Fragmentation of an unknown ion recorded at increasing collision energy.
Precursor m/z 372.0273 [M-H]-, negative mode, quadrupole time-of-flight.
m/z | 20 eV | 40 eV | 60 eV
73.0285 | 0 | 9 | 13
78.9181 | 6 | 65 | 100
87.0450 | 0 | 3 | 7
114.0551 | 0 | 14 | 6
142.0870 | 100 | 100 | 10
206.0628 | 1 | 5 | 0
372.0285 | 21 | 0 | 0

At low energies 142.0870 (C7H12NO2-) dominates the spectrum; 78.9181 (Br-) does so at high energies.
Fragments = 142.0870 C7H12NO2-; 114.0551 C5H8NO2-; 78.9181 Br-; 73.0285 C3H5O2-
Formula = C15H20BrNO3S
Smiles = CC(CN(C(=O)CCCc1ccc(Br)s1)C1CC1)C(=O)O
Name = 3-[4-(5-bromothiophen-2-yl)-N-cyclopropylbutanamido]-2-methylpropanoic acid
